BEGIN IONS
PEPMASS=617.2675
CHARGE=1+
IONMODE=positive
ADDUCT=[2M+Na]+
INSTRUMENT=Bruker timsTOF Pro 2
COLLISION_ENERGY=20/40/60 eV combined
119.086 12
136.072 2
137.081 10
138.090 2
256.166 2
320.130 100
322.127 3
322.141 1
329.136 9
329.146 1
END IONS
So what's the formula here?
C15H23NO3S
Suggested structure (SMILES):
Cc1ccc(C)c(CS(=O)(=O)C(C)C(=O)NC(C)C)c1
